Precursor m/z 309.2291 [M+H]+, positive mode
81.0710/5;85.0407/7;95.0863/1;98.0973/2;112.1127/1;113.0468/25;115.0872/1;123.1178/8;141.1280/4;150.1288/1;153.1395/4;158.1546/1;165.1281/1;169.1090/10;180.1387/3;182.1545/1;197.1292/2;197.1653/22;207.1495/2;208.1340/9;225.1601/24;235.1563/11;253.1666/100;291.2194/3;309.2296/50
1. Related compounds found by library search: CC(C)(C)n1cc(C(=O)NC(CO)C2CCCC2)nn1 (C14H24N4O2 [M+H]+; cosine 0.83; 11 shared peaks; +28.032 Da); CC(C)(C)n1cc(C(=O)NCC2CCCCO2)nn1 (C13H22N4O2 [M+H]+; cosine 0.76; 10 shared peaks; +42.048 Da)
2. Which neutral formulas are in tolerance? C16H28N4O2 (+1.9 ppm), C14H33N2O3P (-3.4 ppm), C9H25FN10O (+6.9 ppm); 11 CHNOPSFCl formulas within 10 ppm
3. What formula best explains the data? C16H28N4O2
4. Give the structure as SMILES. CC(C)(C)n1cc(C(=O)NC(CCO)C2CCCCC2)nn1
5. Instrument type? Bruker timsTOF Pro 2
6. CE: 20 eV
7. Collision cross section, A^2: 183.1
